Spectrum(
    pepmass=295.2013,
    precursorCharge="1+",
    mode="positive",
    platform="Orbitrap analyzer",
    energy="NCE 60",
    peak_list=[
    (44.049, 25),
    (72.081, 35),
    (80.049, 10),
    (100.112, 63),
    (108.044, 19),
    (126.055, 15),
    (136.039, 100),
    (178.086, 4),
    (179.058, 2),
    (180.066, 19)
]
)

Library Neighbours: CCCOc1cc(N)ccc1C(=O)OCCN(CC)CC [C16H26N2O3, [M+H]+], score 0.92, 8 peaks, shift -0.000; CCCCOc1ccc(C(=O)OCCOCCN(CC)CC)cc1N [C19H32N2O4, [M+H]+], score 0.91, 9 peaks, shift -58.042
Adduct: [M+H]+
Formula: C16H26N2O3
Class: Benzene and substituted derivatives / Benzoic acids and derivatives
Name: proparacaine
Smiles: CCCOc1ccc(C(=O)OCCN(CC)CC)cc1N
